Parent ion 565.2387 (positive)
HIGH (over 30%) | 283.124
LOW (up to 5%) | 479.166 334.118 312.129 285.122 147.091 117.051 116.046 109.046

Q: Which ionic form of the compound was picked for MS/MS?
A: [2M+H]+
Q: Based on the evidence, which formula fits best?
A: C17H15FN2O
Q: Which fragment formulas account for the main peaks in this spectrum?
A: 283.124 C17H16FN2O+
Q: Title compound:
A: N-[(3-cyanophenyl)methyl]-2-(4-fluorophenyl)-N-methylacetamide
Q: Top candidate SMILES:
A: CN(Cc1cccc(C#N)c1)C(=O)Cc1ccc(F)cc1
Q: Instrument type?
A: Bruker timsTOF Pro 2
Q: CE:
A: 20/40/60 eV combined
Q: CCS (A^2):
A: 223.2
